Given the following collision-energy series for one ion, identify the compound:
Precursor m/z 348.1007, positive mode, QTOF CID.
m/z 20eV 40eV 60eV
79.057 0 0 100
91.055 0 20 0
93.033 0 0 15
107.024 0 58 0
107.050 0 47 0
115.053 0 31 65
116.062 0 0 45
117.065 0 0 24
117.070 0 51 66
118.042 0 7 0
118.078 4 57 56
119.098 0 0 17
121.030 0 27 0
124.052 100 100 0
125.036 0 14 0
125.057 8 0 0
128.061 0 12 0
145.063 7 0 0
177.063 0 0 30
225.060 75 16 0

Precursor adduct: [M+H]+. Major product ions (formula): 225.060 C11H13O3S+; 128.061 C10H8+; 124.052 C5H6N3O+; 118.078 C9H10+; 117.070 C9H9+; 116.062 C9H8+; 115.053 C9H7+; 107.024 C5H3N2O+. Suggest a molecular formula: C16H17N3O4S. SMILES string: CS(=O)(=O)c1ccc(C2(NC(=O)c3cccnn3)CCOC2)cc1.
